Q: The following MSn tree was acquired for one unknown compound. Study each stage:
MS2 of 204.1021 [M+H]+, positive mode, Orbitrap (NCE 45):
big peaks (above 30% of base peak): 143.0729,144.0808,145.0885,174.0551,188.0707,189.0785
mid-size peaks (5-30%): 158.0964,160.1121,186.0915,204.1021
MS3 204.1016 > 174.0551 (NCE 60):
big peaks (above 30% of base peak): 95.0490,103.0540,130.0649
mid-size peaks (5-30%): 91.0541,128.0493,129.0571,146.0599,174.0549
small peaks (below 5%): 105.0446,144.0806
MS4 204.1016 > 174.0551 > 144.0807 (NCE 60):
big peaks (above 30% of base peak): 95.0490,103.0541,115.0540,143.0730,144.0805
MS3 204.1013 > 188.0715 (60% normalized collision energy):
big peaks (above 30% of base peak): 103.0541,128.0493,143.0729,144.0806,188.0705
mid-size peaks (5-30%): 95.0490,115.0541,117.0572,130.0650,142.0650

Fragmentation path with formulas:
C12H14NO2+ -(C2H6)-> C10H8NO2+
C12H14NO2+ -(CH4)-> C11H10NO2+
Question: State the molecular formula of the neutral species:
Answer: C12H13NO2
Question: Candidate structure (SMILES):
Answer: CC1=Nc2cccc(C(=O)O)c2C1(C)C
Question: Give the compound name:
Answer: 2,3,3-trimethyl-3H-indole-4-carboxylic acid
